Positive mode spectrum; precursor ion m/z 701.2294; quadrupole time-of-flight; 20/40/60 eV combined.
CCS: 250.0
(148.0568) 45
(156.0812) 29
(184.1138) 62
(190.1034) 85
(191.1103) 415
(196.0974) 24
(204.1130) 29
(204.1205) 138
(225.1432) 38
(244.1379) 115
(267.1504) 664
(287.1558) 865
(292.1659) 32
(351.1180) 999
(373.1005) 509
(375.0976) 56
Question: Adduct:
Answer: [2M+H]+
Question: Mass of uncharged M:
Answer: 350.1100
Question: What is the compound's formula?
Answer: C17H19FN2O3S
Question: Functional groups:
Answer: aniline nitrogen, sulfonamide, benzene ring, aryl fluoride
Question: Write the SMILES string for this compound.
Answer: Cc1cc(CS(=O)(=O)N2CC3(CCCC3)c3cccc(F)c32)no1
